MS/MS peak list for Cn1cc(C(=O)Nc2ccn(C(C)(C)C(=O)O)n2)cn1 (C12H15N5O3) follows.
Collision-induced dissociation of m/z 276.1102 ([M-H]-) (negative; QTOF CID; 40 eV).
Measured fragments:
INTENSE [> 30 %]	124.0517 [C5H6N3O-] 108.0201 [C4H2N3O-]
MODERATE [5–30 %]	190.0723 [C8H8N5O-] 81.0451 [C4H5N2-]
FAINT [≤ 5 %]	163.0620 82.0404 [C3H4N3-] 66.0352 [C4H4N-]
CCS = 162.3
